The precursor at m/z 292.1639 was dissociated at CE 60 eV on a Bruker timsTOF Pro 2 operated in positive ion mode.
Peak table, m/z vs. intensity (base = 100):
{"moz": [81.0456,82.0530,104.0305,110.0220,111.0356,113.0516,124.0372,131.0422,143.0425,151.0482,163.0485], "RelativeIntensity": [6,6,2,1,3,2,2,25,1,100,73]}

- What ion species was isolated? [M+H]+
- What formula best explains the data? C13H20F3N3O
- Any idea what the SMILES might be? FC(F)(F)Cn1ccnc1CN(C)C(=O)CC(C)(C)C
